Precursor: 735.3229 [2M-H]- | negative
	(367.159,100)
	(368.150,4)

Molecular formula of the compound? C20H21FN4O2
Instrument: Bruker timsTOF Pro 2
Energy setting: 20 eV
Collision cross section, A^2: 266.0
